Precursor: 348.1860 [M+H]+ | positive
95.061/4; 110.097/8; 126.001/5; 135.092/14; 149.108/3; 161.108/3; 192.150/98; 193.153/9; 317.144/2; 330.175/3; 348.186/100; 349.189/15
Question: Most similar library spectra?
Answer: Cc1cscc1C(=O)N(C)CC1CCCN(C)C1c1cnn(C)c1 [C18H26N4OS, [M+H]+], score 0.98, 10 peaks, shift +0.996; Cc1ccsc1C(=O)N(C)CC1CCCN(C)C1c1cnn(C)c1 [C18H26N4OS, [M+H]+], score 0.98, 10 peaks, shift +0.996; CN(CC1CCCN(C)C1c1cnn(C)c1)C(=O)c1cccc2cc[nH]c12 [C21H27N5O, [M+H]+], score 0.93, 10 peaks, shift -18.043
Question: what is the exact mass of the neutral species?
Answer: 347.1780
Question: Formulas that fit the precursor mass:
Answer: C17H25N5OS (+2.1 ppm), C12H25F4N5S (+5.9 ppm), C9H24ClF2N9O (+7.7 ppm), C14H21N9O2 (-8.9 ppm); 35 CHNOPSFCl formulas within 10 ppm
Question: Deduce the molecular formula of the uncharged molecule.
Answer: C17H25N5OS
Question: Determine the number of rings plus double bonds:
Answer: 8
Question: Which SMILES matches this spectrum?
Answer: Cc1nscc1C(=O)N(C)CC1CCCN(C)C1c1cnn(C)c1
Question: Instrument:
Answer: Bruker timsTOF Pro 2
Question: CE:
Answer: 20 eV
Question: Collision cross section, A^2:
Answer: 184.9
